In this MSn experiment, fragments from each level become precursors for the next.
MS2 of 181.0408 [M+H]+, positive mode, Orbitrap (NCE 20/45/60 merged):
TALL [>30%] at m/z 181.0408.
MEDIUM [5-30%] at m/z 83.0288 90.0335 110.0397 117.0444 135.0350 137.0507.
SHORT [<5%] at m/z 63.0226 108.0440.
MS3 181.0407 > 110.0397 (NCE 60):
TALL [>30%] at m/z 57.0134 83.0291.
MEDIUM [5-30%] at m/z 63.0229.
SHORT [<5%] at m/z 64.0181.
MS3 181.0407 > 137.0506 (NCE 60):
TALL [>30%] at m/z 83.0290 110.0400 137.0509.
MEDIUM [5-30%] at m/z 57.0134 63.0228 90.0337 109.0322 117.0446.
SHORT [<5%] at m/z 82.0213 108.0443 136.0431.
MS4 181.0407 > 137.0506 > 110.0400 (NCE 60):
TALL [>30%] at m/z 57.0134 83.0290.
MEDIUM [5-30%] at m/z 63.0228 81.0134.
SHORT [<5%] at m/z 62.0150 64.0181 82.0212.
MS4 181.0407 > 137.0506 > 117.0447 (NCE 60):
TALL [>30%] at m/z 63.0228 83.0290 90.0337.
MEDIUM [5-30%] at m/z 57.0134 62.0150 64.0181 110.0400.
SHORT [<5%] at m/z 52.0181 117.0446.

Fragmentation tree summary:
C8H6FN2O2+ -(CO2)-> C7H6FN2+ -(CHN)-> C6H5FN+
C8H6FN2O2+ -(CO2)-> C7H6FN2+ -(FH)-> C7H5N2+
FORMULA: C8H5FN2O2
SMILES: O=C(O)c1cc2nc[nH]c2cc1F
